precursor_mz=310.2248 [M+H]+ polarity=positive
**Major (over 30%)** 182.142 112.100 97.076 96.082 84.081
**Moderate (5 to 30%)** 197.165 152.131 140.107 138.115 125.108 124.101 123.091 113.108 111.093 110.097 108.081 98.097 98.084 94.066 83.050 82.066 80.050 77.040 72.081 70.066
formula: C15H27N5O2
fragments: 182.142 C8H16N5+, 125.108 C7H13N2+, 112.100 C6H12N2+, 110.097 C7H12N+, 98.084 C5H10N2+, 97.076 C5H9N2+, 96.082 C6H10N+, 84.081 C5H10N+
smiles: CC1CN(C2CCOCC2)CCN1Cc1nc(N(C)C)no1
instrument: Bruker timsTOF Pro 2
collision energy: 60 eV
ccs: 174.6
